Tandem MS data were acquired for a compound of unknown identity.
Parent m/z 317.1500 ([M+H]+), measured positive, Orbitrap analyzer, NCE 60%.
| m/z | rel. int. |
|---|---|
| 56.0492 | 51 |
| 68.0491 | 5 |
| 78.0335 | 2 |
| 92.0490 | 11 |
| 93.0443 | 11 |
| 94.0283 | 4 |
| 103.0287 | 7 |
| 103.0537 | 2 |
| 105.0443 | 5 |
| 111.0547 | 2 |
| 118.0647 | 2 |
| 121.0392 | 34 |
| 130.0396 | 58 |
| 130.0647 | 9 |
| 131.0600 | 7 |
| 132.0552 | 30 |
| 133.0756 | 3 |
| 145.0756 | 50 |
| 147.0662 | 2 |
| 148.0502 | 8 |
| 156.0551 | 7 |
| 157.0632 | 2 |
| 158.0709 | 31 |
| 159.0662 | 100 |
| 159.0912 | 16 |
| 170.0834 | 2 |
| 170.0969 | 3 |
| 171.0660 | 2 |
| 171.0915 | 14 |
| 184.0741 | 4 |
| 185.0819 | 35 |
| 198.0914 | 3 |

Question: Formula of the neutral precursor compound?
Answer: C18H16N6
Question: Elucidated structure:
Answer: Cc1nc2ccccc2n1C1CN(c2ncnc3ncccc23)C1
